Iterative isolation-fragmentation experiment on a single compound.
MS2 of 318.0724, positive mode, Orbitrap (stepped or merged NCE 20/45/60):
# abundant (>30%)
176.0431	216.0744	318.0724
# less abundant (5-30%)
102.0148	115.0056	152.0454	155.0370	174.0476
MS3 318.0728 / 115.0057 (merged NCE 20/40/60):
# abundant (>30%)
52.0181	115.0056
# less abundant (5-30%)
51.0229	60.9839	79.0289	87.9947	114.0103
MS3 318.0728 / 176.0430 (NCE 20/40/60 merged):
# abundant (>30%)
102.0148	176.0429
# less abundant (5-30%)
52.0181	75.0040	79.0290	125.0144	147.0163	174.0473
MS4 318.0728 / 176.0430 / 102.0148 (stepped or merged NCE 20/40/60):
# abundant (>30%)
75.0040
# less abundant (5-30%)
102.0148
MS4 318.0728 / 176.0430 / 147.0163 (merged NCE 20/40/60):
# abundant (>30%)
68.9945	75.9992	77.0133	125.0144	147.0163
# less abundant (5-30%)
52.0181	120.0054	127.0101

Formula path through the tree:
C12H12ClF3N5+, minus C8H8F3N3 gives C4H4ClN2+
C12H12ClF3N5+, minus C6H7ClN2 gives C6H5F3N3+, minus CH3N gives C5H2F3N2+
ADDUCT	[M+H]+
FORMULA	C12H11ClF3N5
SMILES	c1nc(N2CC(Cn3cc(Cl)cn3)C2)cc(C(F)(F)F)n1
